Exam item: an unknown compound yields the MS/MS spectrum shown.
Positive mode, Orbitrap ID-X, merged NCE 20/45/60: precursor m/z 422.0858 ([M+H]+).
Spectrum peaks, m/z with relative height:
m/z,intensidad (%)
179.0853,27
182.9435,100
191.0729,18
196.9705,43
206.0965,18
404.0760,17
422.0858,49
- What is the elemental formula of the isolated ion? C22H21BrN3O+
- Assign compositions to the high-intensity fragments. 196.9705 C7H6BrN2+; 182.9435 C7H4BrO+; 179.0853 C14H11+
- Which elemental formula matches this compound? C22H20BrN3O
- Present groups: amide, benzene ring, aryl bromide
- SMILES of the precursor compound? CC1(C)Cc2c(ccc3ccccc23)C(NNC(=O)c2ccc(Br)cc2)=N1
